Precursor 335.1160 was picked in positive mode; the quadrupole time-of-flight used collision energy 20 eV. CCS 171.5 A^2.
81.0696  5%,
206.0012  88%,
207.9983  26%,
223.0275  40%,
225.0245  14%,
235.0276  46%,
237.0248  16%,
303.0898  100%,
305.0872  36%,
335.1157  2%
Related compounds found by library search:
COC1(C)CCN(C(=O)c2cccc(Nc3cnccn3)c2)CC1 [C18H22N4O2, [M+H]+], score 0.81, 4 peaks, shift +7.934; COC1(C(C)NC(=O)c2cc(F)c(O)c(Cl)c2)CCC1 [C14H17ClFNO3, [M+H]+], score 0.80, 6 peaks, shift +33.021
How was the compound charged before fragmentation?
[M+H]+
What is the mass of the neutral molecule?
334.1084
Formulas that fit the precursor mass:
C17H19ClN2O3 (+0.9 ppm), C11H22F3N2O2PS (-1.3 ppm), C13H23ClF3O2P (+3.3 ppm), C11H19F4N2O3P (+5.3 ppm), C9H24Cl2N6OS (-6.6 ppm); 79 CHNOPSFCl formulas within 10 ppm
Molecular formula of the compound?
C17H19ClN2O3
2D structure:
n1coc(-c2ccccc2Cl)c1C(=O)NCC1CCCC1OC
